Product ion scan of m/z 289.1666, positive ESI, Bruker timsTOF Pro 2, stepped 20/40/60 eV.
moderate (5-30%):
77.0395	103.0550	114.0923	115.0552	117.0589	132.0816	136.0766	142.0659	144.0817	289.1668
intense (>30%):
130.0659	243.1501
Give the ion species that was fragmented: [M+H]+. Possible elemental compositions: C15H20N4O2 (+2.4 ppm), C15H28OS2 (+4.0 ppm), C14H24O6 (+7.1 ppm); 15 CHNOPSFCl formulas within 10 ppm. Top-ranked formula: C15H20N4O2. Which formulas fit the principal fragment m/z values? 114.0923 C6H12NO+, 77.0395 C6H5+. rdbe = 8. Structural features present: alcohol; tertiary amine; benzene ring; morpholine. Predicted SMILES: n1nn(-c2ccccc2CO)cc1CN1CCOCC1C.
